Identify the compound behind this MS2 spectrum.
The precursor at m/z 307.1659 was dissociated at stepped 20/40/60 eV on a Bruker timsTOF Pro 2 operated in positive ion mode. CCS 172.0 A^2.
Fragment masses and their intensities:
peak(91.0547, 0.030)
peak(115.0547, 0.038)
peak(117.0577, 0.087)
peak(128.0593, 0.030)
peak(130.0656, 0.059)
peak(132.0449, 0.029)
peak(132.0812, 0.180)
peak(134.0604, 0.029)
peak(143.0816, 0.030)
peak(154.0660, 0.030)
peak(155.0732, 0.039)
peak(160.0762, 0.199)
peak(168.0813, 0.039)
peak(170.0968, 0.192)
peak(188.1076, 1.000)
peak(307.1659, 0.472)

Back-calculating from [M+H]+, 307.1659 - 1.0073 yields a neutral mass of 306.1586 Da.
24 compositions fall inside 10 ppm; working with C16H22N2O4 (+2.2 ppm; RDBE 7).
Annotated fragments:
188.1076 C12H14NO+, loss of C4H9NO3
170.0968 C12H12N+, loss of C4H11NO4
168.0813 C12H10N+, loss of C4H13NO4
160.0762 C10H10NO+, loss of C6H13NO3
155.0732 C11H9N+, loss of C5H14NO4
132.0812 C9H10N+, loss of C7H13NO4
130.0656 C9H8N+, loss of C7H15NO4
117.0577 C8H7N+, loss of C8H16NO4
115.0547 C9H7+, loss of C7H16N2O4
This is 2-hydroxy-2-methyl-3-{[2-(piperidin-1-yl)phenyl]formamido}propanoic acid (C16H22N2O4): CC(O)(CNC(=O)c1ccccc1N1CCCCC1)C(=O)O
